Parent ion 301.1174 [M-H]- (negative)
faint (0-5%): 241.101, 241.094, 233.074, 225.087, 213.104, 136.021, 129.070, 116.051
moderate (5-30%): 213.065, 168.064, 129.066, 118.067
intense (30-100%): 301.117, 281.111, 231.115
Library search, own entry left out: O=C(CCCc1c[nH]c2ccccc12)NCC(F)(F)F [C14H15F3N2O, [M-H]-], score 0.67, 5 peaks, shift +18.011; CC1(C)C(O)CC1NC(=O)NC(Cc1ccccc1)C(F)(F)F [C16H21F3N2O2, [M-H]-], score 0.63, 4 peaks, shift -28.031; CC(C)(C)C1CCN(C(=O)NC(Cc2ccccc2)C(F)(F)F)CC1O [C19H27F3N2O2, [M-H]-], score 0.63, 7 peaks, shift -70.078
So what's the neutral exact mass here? 302.1242
Formulas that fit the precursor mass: C9H23FN4O2S2 (+0.1 ppm), C9H15FN8O3 (-1.5 ppm), C14H17F3N2O2 (+1.5 ppm), C9H24ClN4O3P (-9.2 ppm); 38 CHNOPSFCl formulas within 10 ppm
Best-fit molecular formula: C14H17F3N2O2
Fragment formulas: 281.111 C14H15F2N2O2-, 231.115 C13H15N2O2-, 225.087 C8H12F3N2O2-, 213.065 C10H8F3N2-, 129.066 C5H9N2O2-
Name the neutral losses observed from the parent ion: FH (hydrogen fluoride) to 281.111
Unsaturation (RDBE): 6
Putative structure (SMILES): O=C(NC(Cc1ccccc1)C(F)(F)F)N1CCC(O)C1
Which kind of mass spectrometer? Bruker timsTOF Pro 2
Which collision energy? 20 eV
Collision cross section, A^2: 162.9
